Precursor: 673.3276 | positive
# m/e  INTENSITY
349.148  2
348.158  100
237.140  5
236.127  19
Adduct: [2M+Na]+
Formula: C17H24FNO4
Smiles: COCC1(O)CCN(C(=O)C(C)(C)Oc2ccc(F)cc2)CC1
Name: 2-(4-fluorophenoxy)-1-[4-hydroxy-4-(methoxymethyl)piperidin-1-yl]-2-methylpropan-1-one
Instrument: Bruker timsTOF Pro 2
Collision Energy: 40 eV
Ccs: 262.8
